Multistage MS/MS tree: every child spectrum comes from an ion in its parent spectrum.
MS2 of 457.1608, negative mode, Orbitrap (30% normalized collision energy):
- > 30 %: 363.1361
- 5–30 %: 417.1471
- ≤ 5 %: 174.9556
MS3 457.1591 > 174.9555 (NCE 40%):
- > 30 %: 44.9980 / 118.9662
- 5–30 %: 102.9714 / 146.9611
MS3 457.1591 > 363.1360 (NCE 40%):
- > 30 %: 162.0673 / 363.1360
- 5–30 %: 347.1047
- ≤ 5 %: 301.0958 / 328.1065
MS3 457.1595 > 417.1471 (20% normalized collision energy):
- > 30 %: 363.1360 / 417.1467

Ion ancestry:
C22H20F3N6O2- -(F2H2)-> C22H18FN6O2-
{"adduct": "[M-H]-", "formula": "C22H21F3N6O2", "smiles": "C=CC(=O)Nc1cc(C)ccc1Nc1nc(Nc2cc(OC)ncc2C)ncc1C(F)(F)F"}
